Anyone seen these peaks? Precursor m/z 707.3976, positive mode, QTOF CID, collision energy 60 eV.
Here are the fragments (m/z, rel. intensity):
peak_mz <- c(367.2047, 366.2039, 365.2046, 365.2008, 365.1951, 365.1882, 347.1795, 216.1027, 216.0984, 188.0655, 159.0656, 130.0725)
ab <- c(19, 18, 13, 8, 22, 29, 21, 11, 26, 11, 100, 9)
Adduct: [2M+Na]+. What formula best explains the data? C19H26N4O2. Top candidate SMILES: Cc1ccc(C(C)C)cc1OC(C)C(=O)N1CCn2c(C)nnc2C1.
